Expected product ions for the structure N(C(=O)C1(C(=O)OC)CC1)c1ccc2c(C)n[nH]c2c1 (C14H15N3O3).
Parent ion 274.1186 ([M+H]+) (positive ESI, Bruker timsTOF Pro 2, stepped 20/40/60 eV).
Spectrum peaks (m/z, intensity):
dominant (> 30 %): 174.0672 [C9H8N3O+]	242.0936 [C13H12N3O2+]	274.1204 [C14H16N3O3+]
intermediate (5–30 %): 95.0133 [C5H3O2+]	105.0455	127.0400 [C6H7O3+]	133.0403	146.0718 [C8H8N3+]	159.0439
minor (≤ 5 %): 78.0347 [C5H4N+]	106.0293 [C6H4NO+]	119.0608 [C7H7N2+]	128.0489	155.0611	196.0870 [C12H10N3+]	224.0828 [C13H10N3O+]
Collision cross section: 167.8
